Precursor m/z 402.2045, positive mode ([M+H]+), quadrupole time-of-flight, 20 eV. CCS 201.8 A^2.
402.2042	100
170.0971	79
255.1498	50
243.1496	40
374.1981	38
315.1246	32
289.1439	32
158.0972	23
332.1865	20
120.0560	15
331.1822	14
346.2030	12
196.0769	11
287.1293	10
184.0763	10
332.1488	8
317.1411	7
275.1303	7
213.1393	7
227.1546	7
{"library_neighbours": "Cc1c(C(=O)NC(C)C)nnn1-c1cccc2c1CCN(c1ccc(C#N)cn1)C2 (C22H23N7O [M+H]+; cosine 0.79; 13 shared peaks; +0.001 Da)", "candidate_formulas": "C13H32ClN7O3S (-0.9 ppm), C22H23N7O (+2.0 ppm), C17H31F3NO4P (+7.3 ppm); 80 CHNOPSFCl formulas within 10 ppm", "formula": "C22H23N7O", "fragments": "332.1488 C19H18N5O+; 275.1303 C17H15N4+; 120.0560 C6H6N3+", "groups": "amide, nitrile, benzene ring, pyridine", "smiles": "CCCNC(=O)c1nnn(-c2cccc3c2CCN(c2ncccc2C#N)C3)c1C"}
